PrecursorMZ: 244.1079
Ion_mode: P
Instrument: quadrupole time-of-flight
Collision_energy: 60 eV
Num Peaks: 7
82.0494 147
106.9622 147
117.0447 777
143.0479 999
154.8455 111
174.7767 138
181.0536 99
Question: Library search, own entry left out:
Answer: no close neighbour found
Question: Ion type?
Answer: [M+H]+
Question: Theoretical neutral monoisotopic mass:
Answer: 243.1008
Question: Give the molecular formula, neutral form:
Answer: C13H13N3O2
Question: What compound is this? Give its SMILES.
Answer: C=CC(C)OC(=O)c1cccc(-n2cccn2)n1
